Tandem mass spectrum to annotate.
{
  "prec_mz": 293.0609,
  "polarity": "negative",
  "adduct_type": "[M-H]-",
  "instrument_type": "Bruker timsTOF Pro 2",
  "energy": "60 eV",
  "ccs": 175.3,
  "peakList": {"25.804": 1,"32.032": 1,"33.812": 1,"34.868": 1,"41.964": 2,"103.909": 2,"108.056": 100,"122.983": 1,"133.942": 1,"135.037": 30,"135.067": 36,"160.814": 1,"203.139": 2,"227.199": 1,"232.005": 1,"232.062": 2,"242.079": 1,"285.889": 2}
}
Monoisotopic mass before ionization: 294.0684
What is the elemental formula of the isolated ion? C13H11ClFN4O-
Key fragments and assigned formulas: 135.067 C6H7N4-, 108.056 C5H6N3-
So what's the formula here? C13H12ClFN4O
Which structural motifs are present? amide, benzene ring, pyrrolidine, aryl fluoride, aryl chloride
Compound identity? 3-[1-(5-chloro-2-fluorobenzoyl)pyrrolidin-3-yl]-4H-1,2,4-triazole
Proposed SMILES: O=C(c1cc(Cl)ccc1F)N1CCC(c2nnc[nH]2)C1
